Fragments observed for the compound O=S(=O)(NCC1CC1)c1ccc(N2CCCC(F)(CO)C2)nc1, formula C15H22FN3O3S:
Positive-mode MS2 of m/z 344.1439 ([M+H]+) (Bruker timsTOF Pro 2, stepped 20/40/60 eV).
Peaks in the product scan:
#Peak m/z  Relative intensity %
120.069  2
131.062  9
132.069  9
157.007  2
160.101  10
172.100  7
177.103  3
186.034  5
200.050  4
212.049  24
224.049  3
240.081  31
252.080  11
254.096  5
266.096  10
294.127  64
306.127  14
324.138  18
344.144  100
Collision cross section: 183.7
